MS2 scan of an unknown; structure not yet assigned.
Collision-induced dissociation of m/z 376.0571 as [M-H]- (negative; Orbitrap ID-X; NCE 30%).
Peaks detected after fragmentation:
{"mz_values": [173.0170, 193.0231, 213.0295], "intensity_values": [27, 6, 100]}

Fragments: 213.0295 C9H7F2N2S-
Formula: C17H13F2N3O3S
Name: 3-amino-N-(1,3-benzodioxol-5-yl)-6-(difluoromethyl)-4-methylthieno[2,3-b]pyridine-2-carboxamide
Smiles: Cc1cc(C(F)F)nc2sc(C(=O)Nc3ccc4c(c3)OCO4)c(N)c12
